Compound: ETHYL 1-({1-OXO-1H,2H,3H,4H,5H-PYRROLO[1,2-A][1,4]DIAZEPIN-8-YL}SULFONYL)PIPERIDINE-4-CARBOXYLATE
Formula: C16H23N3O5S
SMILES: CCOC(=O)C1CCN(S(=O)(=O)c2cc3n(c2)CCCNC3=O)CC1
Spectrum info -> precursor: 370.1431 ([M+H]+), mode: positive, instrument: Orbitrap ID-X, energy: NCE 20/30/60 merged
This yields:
370.1426 32
324.1010 69
296.1063 48
242.0594 20
220.0637 16
213.0329 86
192.0687 7
167.0816 4
165.0659 100
164.0375 9
158.1173 3
156.1017 4
149.0709 10
137.0345 6
133.0758 8
106.0651 4
94.0650 4
84.0807 3
82.0650 13
56.0495 4
